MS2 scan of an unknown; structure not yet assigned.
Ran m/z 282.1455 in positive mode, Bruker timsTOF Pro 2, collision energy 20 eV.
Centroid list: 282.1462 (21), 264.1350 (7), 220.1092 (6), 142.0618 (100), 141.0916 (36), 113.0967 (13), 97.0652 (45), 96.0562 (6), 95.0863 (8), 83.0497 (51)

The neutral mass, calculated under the [M+H]+ assumption, is 282.1455 - 1.0073 = 281.1382 Da.
Formula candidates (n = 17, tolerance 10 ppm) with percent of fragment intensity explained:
C10H20FN3O5 -1.7 ppm, 98%
C13H19N3O4 +2.4 ppm, 100%
C11H21F2N3OS +3.1 ppm, 100%
C11H24NO5P -3.5 ppm, 100%
Parsimony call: C13H19N3O4 (+2.4 ppm, RDBE 6) beats C11H24NO5P, which covers the fragments equally but needs more heteroatom kinds.
The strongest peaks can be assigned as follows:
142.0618 C5H8N3O2+, loss of C8H12O2
141.0916 C8H13O2+, loss of C5H7N3O2
113.0967 C7H13O+, loss of C6H7N3O3
97.0652 C6H9O+, loss of C7H11N3O3
83.0497 C5H7O+, loss of C8H13N3O3
Structure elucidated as CC(C(=O)Nc1ccn(CC(=O)O)n1)C1CCOCC1; its formula is C13H19N3O4.
